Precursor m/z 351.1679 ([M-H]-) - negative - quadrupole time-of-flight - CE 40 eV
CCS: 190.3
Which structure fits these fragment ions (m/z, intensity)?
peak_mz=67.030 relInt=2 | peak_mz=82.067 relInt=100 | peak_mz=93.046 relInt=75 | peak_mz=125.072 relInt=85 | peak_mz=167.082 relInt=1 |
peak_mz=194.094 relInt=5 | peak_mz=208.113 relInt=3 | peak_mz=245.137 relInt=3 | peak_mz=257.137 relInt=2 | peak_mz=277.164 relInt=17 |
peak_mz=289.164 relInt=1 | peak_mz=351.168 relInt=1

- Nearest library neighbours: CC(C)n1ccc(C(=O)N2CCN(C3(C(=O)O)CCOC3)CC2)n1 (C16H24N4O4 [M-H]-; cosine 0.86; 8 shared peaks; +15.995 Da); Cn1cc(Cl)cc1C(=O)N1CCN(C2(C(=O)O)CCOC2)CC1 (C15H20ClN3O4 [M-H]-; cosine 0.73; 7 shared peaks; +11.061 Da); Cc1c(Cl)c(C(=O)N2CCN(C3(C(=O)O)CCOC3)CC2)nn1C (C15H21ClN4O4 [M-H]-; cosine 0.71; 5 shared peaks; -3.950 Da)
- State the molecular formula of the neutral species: C16H24N4O5
- Write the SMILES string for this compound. COCCn1ccc(C(=O)N2CCN(C3(C(=O)O)CCOC3)CC2)n1
